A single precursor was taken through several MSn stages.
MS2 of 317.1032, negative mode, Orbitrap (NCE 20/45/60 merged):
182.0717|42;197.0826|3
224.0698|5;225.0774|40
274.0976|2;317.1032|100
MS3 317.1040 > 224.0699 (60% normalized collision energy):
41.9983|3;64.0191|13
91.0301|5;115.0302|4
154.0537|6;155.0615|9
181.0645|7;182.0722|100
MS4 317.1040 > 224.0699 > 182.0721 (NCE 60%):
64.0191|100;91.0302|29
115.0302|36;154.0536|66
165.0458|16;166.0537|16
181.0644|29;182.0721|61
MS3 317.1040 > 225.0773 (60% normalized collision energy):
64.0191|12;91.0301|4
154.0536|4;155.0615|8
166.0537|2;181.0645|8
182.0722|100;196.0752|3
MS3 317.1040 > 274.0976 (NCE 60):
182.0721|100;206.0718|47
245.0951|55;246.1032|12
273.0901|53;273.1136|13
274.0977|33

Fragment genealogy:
C18H13N4O2- -(C6H5O)-> C12H8N4O- -(CNO)-> C11H8N3-
C18H13N4O2- -(C6H4O)-> C12H9N4O-
C18H13N4O2- -(CHNO)-> C17H12N3O-
1. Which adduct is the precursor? [M-H]-
2. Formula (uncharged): C18H14N4O2
3. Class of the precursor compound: Pyrroles / Substituted pyrroles
4. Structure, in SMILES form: Nc1cccc(-c2cc3c(Oc4cccc(O)c4)ncnc3[nH]2)c1
